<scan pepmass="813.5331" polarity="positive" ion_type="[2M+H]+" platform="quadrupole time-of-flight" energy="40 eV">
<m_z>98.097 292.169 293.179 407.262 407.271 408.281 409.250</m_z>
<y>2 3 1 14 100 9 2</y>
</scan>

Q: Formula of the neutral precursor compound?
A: C26H34N2O2
Q: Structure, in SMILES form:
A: CC1CN(CC2CCN(C(=O)C(c3ccccc3)c3ccccc3)CC2)CC(C)O1
